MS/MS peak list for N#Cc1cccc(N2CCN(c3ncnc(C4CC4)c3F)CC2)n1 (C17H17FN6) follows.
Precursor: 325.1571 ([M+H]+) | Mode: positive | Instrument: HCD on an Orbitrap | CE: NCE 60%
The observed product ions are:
120.0554 28 C6H6N3+
121.0395 280
139.0664 25 C7H8FN2+
144.0554 47 C8H6N3+
146.0711 78 C8H8N3+
148.0503 97
152.0742 24 C8H9FN2+
153.0821 98
157.0633 74
160.0867 61 C9H10N3+
172.0867 999 C10H10N3+
180.0930 99 C9H11FN3+
